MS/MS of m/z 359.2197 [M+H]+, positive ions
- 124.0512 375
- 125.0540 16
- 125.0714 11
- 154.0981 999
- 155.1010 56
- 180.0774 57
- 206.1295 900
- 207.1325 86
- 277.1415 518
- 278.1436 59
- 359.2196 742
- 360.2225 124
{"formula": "C18H26N6O2", "fragments": "277.1415 C12H17N6O2+, 206.1295 C11H16N3O+, 180.0774 C8H10N3O2+, 154.0981 C7H12N3O+, 124.0512 C5H6N3O+", "rdbe": "9", "smiles": "Cc1noc(C2CCN(C(=O)Nc3nn(C4CCCCC4)cc3C)C2)n1", "name": "N-(1-cyclohexyl-4-methyl-1H-pyrazol-3-yl)-3-(3-methyl-1,2,4-oxadiazol-5-yl)pyrrolidine-1-carboxamide", "instrument": "Bruker timsTOF Pro 2", "collision_energy": "20 eV", "ccs": "187.7"}
